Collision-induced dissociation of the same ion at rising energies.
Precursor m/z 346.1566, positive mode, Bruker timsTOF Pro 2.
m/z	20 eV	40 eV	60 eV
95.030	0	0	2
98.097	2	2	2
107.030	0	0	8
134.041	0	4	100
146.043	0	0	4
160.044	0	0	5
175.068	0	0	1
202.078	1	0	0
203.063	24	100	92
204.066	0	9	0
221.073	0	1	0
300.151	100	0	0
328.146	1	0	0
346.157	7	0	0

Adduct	[M+H]+
Formula	C18H20FN3O3
Smiles	c1(-c2ccc(F)cc2)cc(C(=O)NC2(C(=O)O)CCCCC2)nn1C
Name	1-[5-(4-fluorophenyl)-1-methyl-1H-pyrazole-3-amido]cyclohexane-1-carboxylic acid
